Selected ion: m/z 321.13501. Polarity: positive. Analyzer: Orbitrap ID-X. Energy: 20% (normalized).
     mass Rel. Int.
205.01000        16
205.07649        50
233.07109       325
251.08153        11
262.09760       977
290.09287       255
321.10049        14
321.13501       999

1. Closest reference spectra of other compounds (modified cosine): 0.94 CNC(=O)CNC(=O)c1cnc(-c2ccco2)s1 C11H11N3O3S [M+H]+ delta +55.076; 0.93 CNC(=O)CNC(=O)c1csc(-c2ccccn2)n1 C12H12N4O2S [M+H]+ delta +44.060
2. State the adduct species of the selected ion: [M+H]+
3. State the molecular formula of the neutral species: C18H16N4O2
4. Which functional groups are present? amide; benzene ring; pyridine
5. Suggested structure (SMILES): CNC(=O)CNC(=O)c1cc(-c2ccccn2)nc2ccccc12
